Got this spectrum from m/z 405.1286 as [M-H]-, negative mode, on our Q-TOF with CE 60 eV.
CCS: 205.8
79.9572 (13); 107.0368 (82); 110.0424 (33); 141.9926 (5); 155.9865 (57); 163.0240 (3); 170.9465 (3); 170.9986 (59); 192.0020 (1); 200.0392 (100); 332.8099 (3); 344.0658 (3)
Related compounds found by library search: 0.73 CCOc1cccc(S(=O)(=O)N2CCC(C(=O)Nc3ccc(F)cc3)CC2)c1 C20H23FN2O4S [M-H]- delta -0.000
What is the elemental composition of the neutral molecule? C20H23FN2O4S
Which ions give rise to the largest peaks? 344.0658 C17H13FN2O3S-, 200.0392 C8H10NO3S-, 170.9986 C6H5NO3S-, 110.0424 C6H5FN-, 79.9572 O3S-
Which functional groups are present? amide; sulfonamide; benzene ring; piperidine; aryl fluoride
Tentative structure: CCOc1ccc(S(=O)(=O)N2CCC(C(=O)Nc3ccc(F)cc3)CC2)cc1
